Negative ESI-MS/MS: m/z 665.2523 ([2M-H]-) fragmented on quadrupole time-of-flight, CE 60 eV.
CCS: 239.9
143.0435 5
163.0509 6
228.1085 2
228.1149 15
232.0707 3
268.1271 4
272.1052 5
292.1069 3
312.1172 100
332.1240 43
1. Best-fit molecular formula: C14H18F3N3O3
2. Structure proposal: Cc1nn(CC(F)(F)F)cc1C(=O)NC1CC(CCC(=O)O)C1
